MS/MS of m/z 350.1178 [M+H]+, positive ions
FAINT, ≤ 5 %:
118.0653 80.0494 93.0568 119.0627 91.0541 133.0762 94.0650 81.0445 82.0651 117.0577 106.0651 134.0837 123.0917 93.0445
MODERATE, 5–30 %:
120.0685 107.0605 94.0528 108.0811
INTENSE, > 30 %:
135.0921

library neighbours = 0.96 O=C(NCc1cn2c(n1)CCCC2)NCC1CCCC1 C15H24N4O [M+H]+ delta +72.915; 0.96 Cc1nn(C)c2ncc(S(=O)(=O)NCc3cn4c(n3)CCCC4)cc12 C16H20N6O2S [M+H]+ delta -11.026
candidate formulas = C8H19Cl2F2N9 (-0.9 ppm), C16H19N3O4S (+2.6 ppm), C12H23Cl2F2N3O2 (-8.6 ppm); 88 CHNOPSFCl formulas within 10 ppm
formula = C16H19N3O4S
fragments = 135.0921 C8H11N2+; 120.0685 C7H8N2+; 118.0653 C8H8N+; 107.0605 C6H7N2+; 94.0528 C5H6N2+
rdbe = 9
smiles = O=S(=O)(NCc1cn2c(n1)CCCC2)c1ccc2c(c1)OCCO2
name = N-({5H,6H,7H,8H-imidazo[1,2-a]pyridin-2-yl}methyl)-2,3-dihydro-1,4-benzodioxine-6-sulfonamide
instrument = Bruker timsTOF Pro 2
collision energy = 60 eV
ccs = 185.3
